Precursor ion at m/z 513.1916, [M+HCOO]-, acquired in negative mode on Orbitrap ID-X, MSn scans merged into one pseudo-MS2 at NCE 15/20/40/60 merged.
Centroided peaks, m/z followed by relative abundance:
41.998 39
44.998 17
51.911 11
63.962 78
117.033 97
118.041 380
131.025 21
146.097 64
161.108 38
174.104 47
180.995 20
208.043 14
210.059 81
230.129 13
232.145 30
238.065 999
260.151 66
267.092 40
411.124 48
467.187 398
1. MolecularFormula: C23H28N6O3S
2. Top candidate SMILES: c1(S(=O)(=O)N(C)CC(=O)NCCc2c[nH]c3ccccc23)ccc2c(c1)nnn2C(C)CC
